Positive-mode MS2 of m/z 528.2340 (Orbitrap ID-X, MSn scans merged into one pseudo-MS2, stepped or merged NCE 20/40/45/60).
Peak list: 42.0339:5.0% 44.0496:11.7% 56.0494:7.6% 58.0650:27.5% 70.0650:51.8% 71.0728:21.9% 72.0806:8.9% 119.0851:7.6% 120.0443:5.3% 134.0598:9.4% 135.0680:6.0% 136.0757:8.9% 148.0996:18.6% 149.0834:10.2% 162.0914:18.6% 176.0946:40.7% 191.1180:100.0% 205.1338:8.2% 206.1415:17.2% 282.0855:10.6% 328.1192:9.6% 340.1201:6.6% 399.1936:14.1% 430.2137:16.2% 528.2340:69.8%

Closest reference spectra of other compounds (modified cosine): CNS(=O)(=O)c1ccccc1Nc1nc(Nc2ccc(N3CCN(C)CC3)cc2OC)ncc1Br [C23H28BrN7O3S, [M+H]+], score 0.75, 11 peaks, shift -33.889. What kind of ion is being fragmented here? [M+H]+. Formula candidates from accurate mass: C26H28F3N7O2 (+2.0 ppm), C24H34FN3O9 (-2.2 ppm), C28H35ClFN5S (-3.5 ppm); 154 CHNOPSFCl formulas within 5 ppm. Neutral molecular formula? C26H28F3N7O2. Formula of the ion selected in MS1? C26H29F3N7O2+. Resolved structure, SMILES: COc1cc(N2CCN(C)CC2)ccc1Nc1ncc2c(n1)N(C)c1ccccc1C(=O)N2CC(F)(F)F. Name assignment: DCLK1-IN-1.
